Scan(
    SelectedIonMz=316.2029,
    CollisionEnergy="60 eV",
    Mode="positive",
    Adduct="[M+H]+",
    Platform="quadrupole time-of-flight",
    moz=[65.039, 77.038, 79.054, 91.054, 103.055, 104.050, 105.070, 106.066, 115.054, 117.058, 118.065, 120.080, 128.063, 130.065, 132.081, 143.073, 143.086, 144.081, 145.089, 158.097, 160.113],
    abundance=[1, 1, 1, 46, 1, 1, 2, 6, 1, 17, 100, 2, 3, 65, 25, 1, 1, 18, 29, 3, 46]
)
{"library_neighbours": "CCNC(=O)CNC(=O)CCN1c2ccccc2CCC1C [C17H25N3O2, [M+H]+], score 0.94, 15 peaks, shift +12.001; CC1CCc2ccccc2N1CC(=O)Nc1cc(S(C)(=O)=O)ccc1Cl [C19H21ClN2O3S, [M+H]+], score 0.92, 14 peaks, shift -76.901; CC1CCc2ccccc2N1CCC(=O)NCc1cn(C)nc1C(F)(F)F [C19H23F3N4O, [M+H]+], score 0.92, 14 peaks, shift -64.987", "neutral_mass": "315.1947", "formula": "C18H25N3O2", "smiles": "CC1CCc2ccccc2N1CCC(=O)NC1CCN(C)C1=O"}
